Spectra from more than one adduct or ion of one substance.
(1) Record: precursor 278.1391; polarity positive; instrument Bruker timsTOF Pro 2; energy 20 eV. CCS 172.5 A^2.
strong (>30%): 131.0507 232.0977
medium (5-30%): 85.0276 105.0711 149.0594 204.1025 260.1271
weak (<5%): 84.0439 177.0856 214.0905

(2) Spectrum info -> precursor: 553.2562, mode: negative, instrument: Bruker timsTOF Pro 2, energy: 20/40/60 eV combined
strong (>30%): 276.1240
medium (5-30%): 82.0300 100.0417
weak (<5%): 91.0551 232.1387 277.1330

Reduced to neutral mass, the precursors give 277.1318 from 278.1391 as [M+H]+; 277.1317 from 553.2562 as [2M-H]-.
What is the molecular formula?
C15H19NO4
Major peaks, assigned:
from the [M+H]+ precursor, 232.0977 C13H14NO3+, 204.1025 C12H14NO2+, 149.0594 C9H9O2+, 131.0507 C9H7O+, 85.0276 C4H5O2+
Can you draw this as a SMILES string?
O(CC)C1CC1C(=O)NCCc1ccc(C(=O)O)cc1
